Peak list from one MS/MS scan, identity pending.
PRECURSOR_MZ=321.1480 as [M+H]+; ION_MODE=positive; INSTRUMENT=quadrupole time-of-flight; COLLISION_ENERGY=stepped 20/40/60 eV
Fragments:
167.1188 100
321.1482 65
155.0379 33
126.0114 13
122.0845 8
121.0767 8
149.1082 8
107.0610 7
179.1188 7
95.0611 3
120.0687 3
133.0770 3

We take [M+H]+, so the intact neutral weighs 321.1480 - 1.0073 = 320.1407 Da.
46 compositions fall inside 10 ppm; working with C16H21ClN4O (+1.0 ppm; RDBE 8).
How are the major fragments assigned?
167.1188 C9H15N2O+, loss of C7H7ClN2
155.0379 C7H8ClN2+, loss of C9H14N2O
126.0114 C6H5ClN+, loss of C10H17N3O
122.0845 C7H10N2+, loss of C9H12ClN2O
121.0767 C7H9N2+, loss of C9H13ClN2O
Which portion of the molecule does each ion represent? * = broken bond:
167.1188 *C1CCCOC1c1nccn1C
155.0379 *CNc1ncc(Cl)cc1C
126.0114 *c1ncc(Cl)cc1C
122.0845 *CNc1ncc(*)cc1C
Identified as Cc1cc(Cl)cnc1NCC1CCCOC1c1nccn1C (molecular formula C16H21ClN4O).
